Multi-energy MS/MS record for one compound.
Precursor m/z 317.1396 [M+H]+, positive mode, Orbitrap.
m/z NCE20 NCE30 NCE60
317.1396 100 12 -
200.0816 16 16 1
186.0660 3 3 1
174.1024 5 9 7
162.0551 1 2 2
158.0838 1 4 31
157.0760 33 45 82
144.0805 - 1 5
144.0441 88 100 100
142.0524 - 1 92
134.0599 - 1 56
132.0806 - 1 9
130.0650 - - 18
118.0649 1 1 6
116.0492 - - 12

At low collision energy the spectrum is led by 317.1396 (C19H17N4O+); at high energy, 144.0441 (C9H6NO+) takes over.
FRAGMENTS	200.0816 C11H10N3O+, 158.0838 C10H10N2+, 157.0760 C10H9N2+, 144.0441 C9H6NO+, 142.0524 C9H6N2+, 130.0650 C9H8N+, 116.0492 C8H6N+
FORMULA	C19H16N4O
SMILES	Cn1cc(C=NNC(=O)c2cccc3cc[nH]c23)c2ccccc21
